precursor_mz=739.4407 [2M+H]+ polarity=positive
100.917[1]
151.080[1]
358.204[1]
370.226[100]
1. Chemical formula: C20H27N5O2
2. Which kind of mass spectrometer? Bruker timsTOF Pro 2
3. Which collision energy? 40 eV
4. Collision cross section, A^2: 270.1
